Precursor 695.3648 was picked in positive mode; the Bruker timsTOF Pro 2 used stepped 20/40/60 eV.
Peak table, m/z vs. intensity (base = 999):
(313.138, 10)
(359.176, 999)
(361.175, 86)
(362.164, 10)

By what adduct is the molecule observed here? [2M+Na]+. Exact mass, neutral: 336.1871. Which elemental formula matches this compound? C18H28N2O2S. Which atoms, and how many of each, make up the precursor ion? C36H56N4NaO4S2+.
